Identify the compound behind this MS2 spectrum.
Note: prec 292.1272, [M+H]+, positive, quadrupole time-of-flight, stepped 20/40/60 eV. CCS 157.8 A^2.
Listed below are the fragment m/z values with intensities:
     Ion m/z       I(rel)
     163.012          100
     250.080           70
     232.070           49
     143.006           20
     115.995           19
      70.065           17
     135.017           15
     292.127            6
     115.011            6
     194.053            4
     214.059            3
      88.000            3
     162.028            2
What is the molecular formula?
C12H16F3N3O2
Notes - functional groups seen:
amide, imidazole, trifluoromethyl
Identify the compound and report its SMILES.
c1nc(C(=O)NC2CC(OC(C)C)C2)c(C(F)(F)F)[nH]1
